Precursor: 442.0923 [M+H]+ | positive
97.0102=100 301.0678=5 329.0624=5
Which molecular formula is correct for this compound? C18H23N3O4S3
Identified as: 1-{[4-(DIMETHYLCARBAMOYL)THIOPHEN-2-YL]SULFONYL}-N-[(THIOPHEN-2-YL)METHYL]PIPERIDINE-4-CARBOXAMIDE
Tentative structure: CN(C)C(=O)c1csc(S(=O)(=O)N2CCC(C(=O)NCc3cccs3)CC2)c1
Instrument: Orbitrap ID-X
CE: 30% (normalized)
